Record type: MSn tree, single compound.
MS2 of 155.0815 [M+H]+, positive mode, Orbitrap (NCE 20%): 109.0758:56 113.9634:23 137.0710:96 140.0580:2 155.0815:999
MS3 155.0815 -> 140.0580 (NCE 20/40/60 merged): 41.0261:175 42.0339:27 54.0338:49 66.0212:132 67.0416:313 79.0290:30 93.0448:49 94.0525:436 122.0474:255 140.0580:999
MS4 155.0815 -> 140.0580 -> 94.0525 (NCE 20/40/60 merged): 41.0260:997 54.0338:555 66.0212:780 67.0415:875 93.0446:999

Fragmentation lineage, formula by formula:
C7H11N2O2+ -(CH3)-> C6H8N2O2+ -(CH2O2)-> C5H6N2+
Assigned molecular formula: C7H10N2O2. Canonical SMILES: CC(C)c1cc(C(=O)O)n[nH]1.
